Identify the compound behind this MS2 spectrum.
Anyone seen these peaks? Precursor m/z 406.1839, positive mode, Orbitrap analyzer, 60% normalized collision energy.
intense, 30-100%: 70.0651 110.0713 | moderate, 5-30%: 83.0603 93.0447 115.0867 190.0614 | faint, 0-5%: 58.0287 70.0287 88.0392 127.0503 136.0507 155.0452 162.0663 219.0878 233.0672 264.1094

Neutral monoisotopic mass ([M+H]+): 406.1839 - 1.0073 = 405.1766 Da
Searched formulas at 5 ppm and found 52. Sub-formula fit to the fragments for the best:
C17H29ClFN5OS +0.2 ppm, 95%
C16H29FN5O2PS +0.6 ppm, 100%
C17H23N7O5 +1.4 ppm, 100%
C15H25F2N7O2S +1.9 ppm, 100%
C17H31N3O4S2 +2.5 ppm, 95%
Fragment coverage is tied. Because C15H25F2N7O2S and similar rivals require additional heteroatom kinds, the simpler C17H23N7O5 is chosen (+1.4 ppm; RDBE 10).
Working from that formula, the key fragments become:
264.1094 C11H14N5O3+, loss of C6H10N2O2
233.0672 C10H9N4O3+, loss of C7H15N3O2
190.0614 C9H8N3O2+, loss of C8H16N4O3
136.0507 C6H6N3O+, loss of C11H18N4O4
115.0867 C5H11N2O+, loss of C12H13N5O4
110.0713 C5H8N3+, loss of C12H16N4O5; histidine immonium
93.0447 C5H5N2+, loss of C12H19N5O5
83.0603 C4H7N2+, loss of C13H17N5O5
70.0651 C4H8N+, loss of C13H16N6O5; pyrrolinium (proline/pyrrolidine immonium)
Taken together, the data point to Taltirelin (C17H23N7O5; CN1C(=O)CC(C(=O)NC(Cc2cnc[nH]2)C(=O)N2CCCC2C(N)=O)NC1=O).
What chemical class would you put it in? Organic acids and derivatives > Carboxylic acids and derivatives > Amino acids, peptides, and analogues
